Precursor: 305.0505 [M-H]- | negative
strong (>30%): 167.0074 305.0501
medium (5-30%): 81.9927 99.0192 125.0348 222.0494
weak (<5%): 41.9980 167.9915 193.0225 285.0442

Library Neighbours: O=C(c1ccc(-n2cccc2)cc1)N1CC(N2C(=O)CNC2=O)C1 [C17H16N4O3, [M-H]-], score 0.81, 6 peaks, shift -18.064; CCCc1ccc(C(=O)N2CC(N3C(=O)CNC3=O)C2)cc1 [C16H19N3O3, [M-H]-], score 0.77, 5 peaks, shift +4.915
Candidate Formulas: C6H14ClF2N6O2P (+1.7 ppm), C9H16F2O7S (-2.3 ppm), C13H11FN4O2S (-2.9 ppm), C9H13F3O8 (+5.0 ppm); 34 CHNOPSFCl formulas within 5 ppm
Formula: C13H11FN4O2S
Neutral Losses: FH (hydrogen fluoride) to 285.0442
Rdbe: 10
Smiles: N1(C2CN(c3nc4c(F)cccc4s3)C2)C(=O)CNC1=O
Instrument: Orbitrap ID-X
Collision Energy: NCE 20%
